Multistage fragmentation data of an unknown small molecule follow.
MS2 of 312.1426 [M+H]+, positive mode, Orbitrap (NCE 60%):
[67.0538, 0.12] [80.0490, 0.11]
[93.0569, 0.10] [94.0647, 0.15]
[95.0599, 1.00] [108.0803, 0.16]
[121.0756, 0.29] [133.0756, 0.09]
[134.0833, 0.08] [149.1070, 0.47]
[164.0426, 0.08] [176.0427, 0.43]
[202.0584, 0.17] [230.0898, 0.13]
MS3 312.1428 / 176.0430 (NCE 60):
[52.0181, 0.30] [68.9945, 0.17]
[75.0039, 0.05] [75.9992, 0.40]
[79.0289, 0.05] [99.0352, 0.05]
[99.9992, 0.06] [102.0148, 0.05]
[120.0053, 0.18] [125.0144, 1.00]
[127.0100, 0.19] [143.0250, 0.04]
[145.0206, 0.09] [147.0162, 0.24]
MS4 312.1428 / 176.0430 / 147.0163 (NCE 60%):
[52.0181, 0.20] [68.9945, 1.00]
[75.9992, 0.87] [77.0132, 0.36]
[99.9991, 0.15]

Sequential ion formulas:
C14H17F3N5+, minus C8H12N2 gives C6H5F3N3+, minus CH3N gives C5H2F3N2+
Question: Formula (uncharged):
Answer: C14H16F3N5
Question: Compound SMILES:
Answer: c1(C2CCCCN2c2cc(C(F)(F)F)ncn2)cnn(C)c1
